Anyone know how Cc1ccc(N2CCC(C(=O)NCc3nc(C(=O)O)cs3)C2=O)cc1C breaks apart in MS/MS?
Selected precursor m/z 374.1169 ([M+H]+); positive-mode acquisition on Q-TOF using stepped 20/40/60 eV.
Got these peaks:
105.0706=6; 111.9857=9; 132.0813=4
141.0122=13; 141.9965=9; 144.0818=3
145.0888=3; 146.0608=6; 159.0228=15
160.1128=4; 188.1081=16; 216.1028=100
294.1068=4; 338.0958=3; 356.1070=17
374.1174=23
CCS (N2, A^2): 186.2
